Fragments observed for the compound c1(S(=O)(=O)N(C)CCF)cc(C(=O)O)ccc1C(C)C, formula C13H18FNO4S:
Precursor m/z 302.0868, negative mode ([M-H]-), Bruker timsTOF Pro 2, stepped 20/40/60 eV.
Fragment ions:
1) 63.963|6 = O2S-
2) 64.971|12 = HO2S-
3) 82.962|4
4) 120.013|8 = C3H6NO2S-
5) 140.019|100 = C3H7FNO2S-
6) 258.098|10 = C12H17FNO2S-
7) 302.088|34 = C13H17FNO4S-
